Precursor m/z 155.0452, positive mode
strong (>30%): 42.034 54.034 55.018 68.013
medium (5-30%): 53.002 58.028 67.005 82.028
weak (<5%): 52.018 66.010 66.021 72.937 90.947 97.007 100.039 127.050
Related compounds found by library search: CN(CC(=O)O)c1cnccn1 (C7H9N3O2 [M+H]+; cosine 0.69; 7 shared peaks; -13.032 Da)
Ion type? [M+H]+
Calculate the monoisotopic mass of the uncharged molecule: 154.0378
Which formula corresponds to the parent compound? C6H6N2O3
Major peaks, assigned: 127.050 C5H7N2O2+
Inferred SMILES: OC(=O)c1cc(OC)cnn1
Compound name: 5-methoxypyridazine-3-carboxylic acid
Instrument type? Orbitrap ID-X
Which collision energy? NCE 60
